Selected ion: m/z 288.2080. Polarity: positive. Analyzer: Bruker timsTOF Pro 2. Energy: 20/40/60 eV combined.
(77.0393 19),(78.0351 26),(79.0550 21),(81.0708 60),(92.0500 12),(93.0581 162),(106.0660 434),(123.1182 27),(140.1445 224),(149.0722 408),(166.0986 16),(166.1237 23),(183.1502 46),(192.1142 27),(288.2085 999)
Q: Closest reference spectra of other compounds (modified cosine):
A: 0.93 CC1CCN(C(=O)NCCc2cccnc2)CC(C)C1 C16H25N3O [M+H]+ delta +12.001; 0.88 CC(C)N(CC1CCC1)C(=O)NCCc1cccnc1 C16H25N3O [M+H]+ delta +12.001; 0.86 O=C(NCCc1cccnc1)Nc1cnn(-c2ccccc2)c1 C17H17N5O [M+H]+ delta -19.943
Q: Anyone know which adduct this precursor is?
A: [M+H]+
Q: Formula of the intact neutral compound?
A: C17H25N3O
Q: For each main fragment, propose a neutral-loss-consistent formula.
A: 149.0722 C8H9N2O+; 140.1445 C9H18N+; 106.0660 C7H8N+
Q: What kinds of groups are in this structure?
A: urea; pyridine; pyrrolidine
Q: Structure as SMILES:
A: CC1CC2CCCCC2N1C(=O)NCCc1cccnc1
